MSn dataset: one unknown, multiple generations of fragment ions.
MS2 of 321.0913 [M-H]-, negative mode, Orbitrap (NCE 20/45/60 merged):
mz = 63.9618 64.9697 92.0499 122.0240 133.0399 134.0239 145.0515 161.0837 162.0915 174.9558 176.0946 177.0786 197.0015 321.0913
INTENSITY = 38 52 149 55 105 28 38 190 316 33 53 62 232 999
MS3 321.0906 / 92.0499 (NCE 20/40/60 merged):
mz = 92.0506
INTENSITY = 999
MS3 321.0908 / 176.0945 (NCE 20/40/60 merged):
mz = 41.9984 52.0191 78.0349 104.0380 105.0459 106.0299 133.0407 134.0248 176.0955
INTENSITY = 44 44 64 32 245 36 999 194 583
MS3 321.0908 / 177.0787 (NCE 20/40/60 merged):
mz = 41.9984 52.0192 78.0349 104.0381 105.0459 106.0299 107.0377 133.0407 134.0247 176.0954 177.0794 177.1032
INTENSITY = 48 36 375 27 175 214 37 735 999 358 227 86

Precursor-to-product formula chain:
C15H17N2O4S-, minus C9H11NO4S gives C6H6N-
Which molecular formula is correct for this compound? C15H18N2O4S
Structure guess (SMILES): CCCC(=O)Nc1ccc(S(=O)(=O)NCc2ccco2)cc1
